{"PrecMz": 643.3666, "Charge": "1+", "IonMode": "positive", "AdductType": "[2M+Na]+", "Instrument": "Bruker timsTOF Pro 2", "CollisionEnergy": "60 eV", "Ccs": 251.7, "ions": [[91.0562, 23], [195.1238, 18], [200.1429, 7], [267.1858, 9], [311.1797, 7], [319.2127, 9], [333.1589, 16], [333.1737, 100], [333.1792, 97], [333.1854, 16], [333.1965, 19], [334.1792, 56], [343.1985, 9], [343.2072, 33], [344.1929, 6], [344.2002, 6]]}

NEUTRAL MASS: 310.1893
FORMULA: C16H26N2O4
FRAGMENTS: 333.1792 C16H26N2NaO4+, 91.0562 C7H7+
NAME: 3-methoxy-1-(2-{5-oxa-8-azaspiro[3.5]nonan-8-yl}-2-oxoethyl)azepan-2-one
SMILES: COC1CCCCN(CC(=O)N2CCOC3(CCC3)C2)C1=O
